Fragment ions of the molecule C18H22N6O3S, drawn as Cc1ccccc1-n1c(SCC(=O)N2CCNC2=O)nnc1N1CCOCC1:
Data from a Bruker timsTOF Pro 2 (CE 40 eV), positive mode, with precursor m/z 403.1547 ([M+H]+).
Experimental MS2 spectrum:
Peak m/z: 86.061 99.056 112.077 114.056 127.051 130.033 140.083 168.077 177.049 203.119 214.111 275.097 277.113 289.112 317.108
Relative: 0.03 0.03 0.02 0.27 0.41 0.02 0.03 1.00 0.02 0.03 0.26 0.14 0.50 0.06 0.98
ion: [C4H8NO+] [C4H7N2O+] - [C5H8NO2+] [C5H7N2O2+] - - - - - - [C13H15N4OS+] [C13H17N4OS+] [C14H17N4OS+] [C15H17N4O2S+]
CCS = 194.8
